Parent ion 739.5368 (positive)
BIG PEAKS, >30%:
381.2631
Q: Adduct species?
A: [2M+Na]+
Q: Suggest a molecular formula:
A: C21H34N4O
Q: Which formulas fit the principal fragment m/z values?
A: 381.2631 C21H34N4NaO+
Q: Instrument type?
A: Bruker timsTOF Pro 2
Q: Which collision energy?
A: 60 eV
Q: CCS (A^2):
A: 280.9
